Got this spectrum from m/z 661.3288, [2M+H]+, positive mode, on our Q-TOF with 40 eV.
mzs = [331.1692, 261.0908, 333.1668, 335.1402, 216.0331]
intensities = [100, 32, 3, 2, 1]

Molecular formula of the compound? C15H26N2O4S. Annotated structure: CCN(C(=O)c1cc(S(=O)(=O)N(C)C)c(C)o1)C(C)C(C)C.
